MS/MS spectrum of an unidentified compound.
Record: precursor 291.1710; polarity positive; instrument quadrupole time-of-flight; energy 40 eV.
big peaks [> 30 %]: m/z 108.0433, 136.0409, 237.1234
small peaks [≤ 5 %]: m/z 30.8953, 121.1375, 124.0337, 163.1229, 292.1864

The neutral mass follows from [M+H]+ as 291.1710 - 1.0073 = 290.1637 Da.
Got 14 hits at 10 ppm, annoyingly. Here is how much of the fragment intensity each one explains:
C9H22N8OS 0.0 ppm, 72%
C16H22N2O3 +2.3 ppm, 69%
C11H23ClN6O +5.3 ppm, 67%
C10H23N6O2P +5.9 ppm, 47%
C9H19FN8O2 +7.7 ppm, 27%
Equal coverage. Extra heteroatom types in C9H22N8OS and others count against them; C16H22N2O3 stands (+2.3 ppm, RDBE 7).
Subformula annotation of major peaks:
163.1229 C10H15N2+, loss of C6H8O3
136.0409 C7H6NO2+, loss of C9H17NO
Annotation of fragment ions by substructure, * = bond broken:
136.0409 *C(=O)c1cc(C)nc(O)c1
Confirmed: Cc1cc(C(=O)N2CCCC(OCC3CC3)C2)cc(O)n1 (C16H22N2O3).
